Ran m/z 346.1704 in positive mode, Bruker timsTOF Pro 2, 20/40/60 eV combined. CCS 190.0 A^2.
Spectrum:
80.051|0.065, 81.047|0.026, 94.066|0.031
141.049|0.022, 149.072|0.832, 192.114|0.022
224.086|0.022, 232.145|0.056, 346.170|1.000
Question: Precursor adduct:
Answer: [M+H]+
Question: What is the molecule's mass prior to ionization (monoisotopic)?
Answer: 345.1623
Question: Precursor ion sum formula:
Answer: C17H24N5OS+
Question: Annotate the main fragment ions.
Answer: 232.145 C13H18N3O+; 149.072 C8H9N2O+; 94.066 C6H8N+; 80.051 C5H6N+
Question: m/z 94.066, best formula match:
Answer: C6H8N+
Question: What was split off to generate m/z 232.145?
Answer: C4H6N2S
Question: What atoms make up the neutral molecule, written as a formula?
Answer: C17H23N5OS
Question: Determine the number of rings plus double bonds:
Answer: 9
Question: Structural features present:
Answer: amide; aniline nitrogen; piperazine; pyrazole; thiazole
Question: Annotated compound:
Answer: 4-(3-cyclopropyl-1-methyl-1H-pyrazole-5-carbonyl)-2-methyl-1-(4-methyl-1,3-thiazol-2-yl)piperazine
Question: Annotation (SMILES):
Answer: Cc1csc(N2CCN(C(=O)c3cc(C4CC4)nn3C)CC2C)n1
